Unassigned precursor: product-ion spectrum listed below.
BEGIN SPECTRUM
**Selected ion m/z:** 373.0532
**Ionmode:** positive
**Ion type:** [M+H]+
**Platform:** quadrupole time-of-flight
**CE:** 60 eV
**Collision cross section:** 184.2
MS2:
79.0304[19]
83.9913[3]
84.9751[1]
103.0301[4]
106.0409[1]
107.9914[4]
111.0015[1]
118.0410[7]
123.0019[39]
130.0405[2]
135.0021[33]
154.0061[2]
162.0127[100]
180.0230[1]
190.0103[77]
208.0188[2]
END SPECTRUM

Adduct [M+H]+ -> M = 373.0532 - 1.0073 = 372.0459 Da
190 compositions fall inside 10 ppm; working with C17H13ClN4O2S (+3.1 ppm; RDBE 13).
My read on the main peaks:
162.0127 C7H4N3S+, loss of C10H10ClNO2
123.0019 C5H3N2S+, loss of C12H11ClN2O2
Rough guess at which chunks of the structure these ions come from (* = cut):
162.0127 *c1csc(-c2cnccn2)n1
What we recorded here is 6-chloro-2-methyl-4-[2-(pyrazin-2-yl)-1,3-thiazole-4-carbonyl]-3,4-dihydro-2H-1,4-benzoxazine, with formula C17H13ClN4O2S and SMILES CC1CN(C(=O)c2csc(-c3cnccn3)n2)c2cc(Cl)ccc2O1.
